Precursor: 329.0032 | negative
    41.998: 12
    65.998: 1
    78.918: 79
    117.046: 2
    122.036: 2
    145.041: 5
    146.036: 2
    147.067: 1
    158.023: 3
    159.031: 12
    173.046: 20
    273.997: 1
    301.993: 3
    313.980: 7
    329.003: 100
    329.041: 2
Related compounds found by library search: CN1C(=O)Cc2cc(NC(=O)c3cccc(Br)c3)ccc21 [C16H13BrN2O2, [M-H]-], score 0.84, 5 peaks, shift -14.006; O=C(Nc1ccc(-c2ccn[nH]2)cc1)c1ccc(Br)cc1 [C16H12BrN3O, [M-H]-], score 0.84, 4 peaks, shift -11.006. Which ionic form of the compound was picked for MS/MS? [M-H]-. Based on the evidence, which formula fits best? C14H11BrN4O. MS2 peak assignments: 173.046 C8H5N4O-, 78.918 Br-, 41.998 CNO-. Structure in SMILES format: Cc1cc2ncc(NC(=O)c3cccc(Br)c3)cn2n1. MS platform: Orbitrap ID-X, MSn scans merged into one pseudo-MS2. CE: NCE 20/40/45/60 merged.
